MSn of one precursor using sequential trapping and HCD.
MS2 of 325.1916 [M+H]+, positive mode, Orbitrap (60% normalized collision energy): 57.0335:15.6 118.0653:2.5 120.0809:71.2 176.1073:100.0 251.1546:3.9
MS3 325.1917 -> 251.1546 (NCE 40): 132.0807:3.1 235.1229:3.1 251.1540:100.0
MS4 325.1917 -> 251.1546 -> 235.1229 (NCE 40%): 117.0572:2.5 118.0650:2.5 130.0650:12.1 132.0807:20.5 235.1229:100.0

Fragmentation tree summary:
C20H25N2O2+ -(C3H6O2)-> C17H19N2+ -(CH4)-> C16H15N2+
FORMULA: C20H24N2O2
SMILES: CCC(=O)N(CCN(C(=O)CC)c1ccccc1)c1ccccc1
